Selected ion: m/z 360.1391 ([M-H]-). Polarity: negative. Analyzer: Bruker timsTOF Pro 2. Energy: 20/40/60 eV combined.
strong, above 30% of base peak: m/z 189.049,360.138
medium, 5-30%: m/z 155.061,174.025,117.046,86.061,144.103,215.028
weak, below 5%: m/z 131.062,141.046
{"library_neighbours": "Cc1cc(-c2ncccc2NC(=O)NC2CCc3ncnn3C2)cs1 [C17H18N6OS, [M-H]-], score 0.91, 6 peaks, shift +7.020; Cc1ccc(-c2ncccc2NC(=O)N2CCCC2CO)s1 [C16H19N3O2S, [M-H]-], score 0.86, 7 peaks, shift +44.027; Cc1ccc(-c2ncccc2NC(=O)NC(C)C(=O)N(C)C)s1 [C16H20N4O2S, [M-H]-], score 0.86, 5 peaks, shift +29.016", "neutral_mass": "361.1460", "candidate_formulas": "C18H23N3O3S (+1.0 ppm), C17H25ClFNO4 (+2.1 ppm), C14H27F3NO2PS (+3.2 ppm), C14H24F4NO3P (+9.4 ppm); 76 CHNOPSFCl formulas within 10 ppm", "formula": "C18H23N3O3S", "precursor_ion": "C18H22N3O3S-", "rdbe": "9", "smiles": "Cc1cc(-c2ncccc2NC(=O)N(C)CC2(O)CCOCC2)cs1", "name": "3-[(4-hydroxyoxan-4-yl)methyl]-3-methyl-1-[2-(5-methylthiophen-3-yl)pyridin-3-yl]urea"}
